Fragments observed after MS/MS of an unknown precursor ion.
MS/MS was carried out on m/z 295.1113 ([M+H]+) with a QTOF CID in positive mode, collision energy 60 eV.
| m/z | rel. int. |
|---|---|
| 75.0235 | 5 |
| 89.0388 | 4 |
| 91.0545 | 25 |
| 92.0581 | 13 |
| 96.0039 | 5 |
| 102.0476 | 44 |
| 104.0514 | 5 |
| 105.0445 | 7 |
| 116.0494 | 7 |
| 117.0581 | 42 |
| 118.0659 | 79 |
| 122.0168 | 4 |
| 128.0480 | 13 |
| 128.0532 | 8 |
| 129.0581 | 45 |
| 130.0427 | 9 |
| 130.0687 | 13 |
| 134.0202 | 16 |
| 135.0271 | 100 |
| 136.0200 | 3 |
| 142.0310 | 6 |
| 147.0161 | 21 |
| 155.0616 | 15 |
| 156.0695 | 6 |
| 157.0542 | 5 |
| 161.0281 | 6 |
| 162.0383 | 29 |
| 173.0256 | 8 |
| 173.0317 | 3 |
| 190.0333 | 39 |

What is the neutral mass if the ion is [M+H]+? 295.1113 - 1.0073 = 294.1040 Da.
Taking C14H18N2O3S from the 39 candidates at 10 ppm (+0.7 ppm error, RDBE 7).
Proposed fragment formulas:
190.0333 C10H8NOS+, loss of C4H11NO2
162.0383 C9H8NS+, loss of C5H11NO3
105.0445 C6H5N2+, loss of C8H14O3S
96.0039 C5H4S+, loss of C9H15N2O3
Which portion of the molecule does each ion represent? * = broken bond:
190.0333 *C(=O)c1c[nH]cc1-c1ccc(C)s1
162.0383 *c1c[nH]cc1-c1ccc(C)s1
96.0039 *c1ccc(C)s1
Match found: C14H18N2O3S / COCC(CO)NC(=O)c1c[nH]cc1-c1ccc(C)s1
